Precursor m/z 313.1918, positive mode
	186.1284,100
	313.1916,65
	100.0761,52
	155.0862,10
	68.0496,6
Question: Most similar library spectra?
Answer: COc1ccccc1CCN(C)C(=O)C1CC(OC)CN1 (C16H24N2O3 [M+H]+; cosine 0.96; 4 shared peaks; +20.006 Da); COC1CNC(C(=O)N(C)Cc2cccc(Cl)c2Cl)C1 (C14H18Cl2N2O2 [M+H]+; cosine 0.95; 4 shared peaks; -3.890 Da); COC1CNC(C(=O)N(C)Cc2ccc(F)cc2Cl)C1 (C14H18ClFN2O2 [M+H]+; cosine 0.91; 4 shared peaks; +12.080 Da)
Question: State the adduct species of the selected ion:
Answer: [M+H]+
Question: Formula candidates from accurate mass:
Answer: C19H24N2O2 (+2.4 ppm), C18H29ClO2 (-3.5 ppm), C9H22F2N8O2 (+3.7 ppm), C16H28ClF3 (+4.4 ppm), C13H29ClN2O4 (+9.4 ppm); 26 CHNOPSFCl formulas within 10 ppm
Question: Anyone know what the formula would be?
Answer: C19H24N2O2
Question: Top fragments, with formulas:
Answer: 186.1284 C13H16N+; 155.0862 C12H11+; 100.0761 C5H10NO+; 68.0496 C4H6N+
Question: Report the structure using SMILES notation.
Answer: COC1CNC(C(=O)N(C)CCc2cccc3ccccc23)C1
Question: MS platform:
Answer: Bruker timsTOF Pro 2
Question: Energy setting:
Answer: 20 eV
Question: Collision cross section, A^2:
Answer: 167.9
